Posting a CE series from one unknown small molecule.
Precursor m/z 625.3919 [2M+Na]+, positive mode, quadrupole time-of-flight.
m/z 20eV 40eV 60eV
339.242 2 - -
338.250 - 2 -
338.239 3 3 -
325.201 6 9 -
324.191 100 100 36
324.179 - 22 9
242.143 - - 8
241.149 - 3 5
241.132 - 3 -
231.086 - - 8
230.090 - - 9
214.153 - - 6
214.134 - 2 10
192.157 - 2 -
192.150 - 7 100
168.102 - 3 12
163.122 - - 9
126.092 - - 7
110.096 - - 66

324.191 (C15H23N7Na+) rules the low-energy spectrum, and 192.150 (C11H18N3+) rules the high-energy one.
{"formula": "C15H23N7", "smiles": "Cc1cnn(CC2CCCCN2Cc2nnnn2C2CC2)c1"}
